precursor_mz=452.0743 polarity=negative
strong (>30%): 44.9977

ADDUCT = [M+HCOO]-
NEUTRAL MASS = 407.0757
FORMULA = C17H19BrFN5O
SMILES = Cc1nc(-c2cn(CCO)c(-c3ccc(Br)cc3F)n2)n(C(C)C)n1
INSTRUMENT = Orbitrap ID-X
COLLISION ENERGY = NCE 20%
